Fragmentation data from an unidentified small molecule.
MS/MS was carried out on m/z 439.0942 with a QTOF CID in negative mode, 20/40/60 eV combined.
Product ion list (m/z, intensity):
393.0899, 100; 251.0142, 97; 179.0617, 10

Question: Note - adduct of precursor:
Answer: [M+HCOO]-
Question: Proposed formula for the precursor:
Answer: C19H21Cl2N4O4-
Question: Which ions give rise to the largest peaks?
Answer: 393.0899 C18H19Cl2N4O2-; 179.0617 C12H7N2-
Question: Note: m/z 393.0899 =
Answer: C18H19Cl2N4O2-
Question: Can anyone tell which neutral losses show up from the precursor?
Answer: CH2O2 (formic acid from the adduct) to 393.0899
Question: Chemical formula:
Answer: C18H20Cl2N4O2
Question: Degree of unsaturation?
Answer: 10
Question: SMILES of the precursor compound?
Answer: CC(C)C(NC(=O)c1nn(-c2ccc(Cl)cc2Cl)c2c1CCC2)C(N)=O
